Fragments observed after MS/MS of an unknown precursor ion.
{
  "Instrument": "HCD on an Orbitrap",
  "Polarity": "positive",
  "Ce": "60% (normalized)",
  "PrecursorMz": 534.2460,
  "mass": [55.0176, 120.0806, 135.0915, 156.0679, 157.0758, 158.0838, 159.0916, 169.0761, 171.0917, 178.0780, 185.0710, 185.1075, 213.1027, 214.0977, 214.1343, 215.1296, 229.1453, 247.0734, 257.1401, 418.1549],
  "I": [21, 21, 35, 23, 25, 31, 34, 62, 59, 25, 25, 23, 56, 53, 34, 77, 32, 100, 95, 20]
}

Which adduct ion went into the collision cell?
[M+H]+
Annotate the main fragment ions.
257.1401 C14H17N4O+, 215.1296 C12H15N4+, 213.1027 C13H13N2O+, 159.0916 C10H11N2+, 135.0915 C8H11N2+
Determine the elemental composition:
C30H30F3N5O
Any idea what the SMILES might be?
CNC(=O)CCc1cc(-c2ccc(-c3ccc(C(F)(F)F)cc3)cc2)nn1-c1ccc(N2CCNCC2)cc1
Known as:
ILK-IN-2
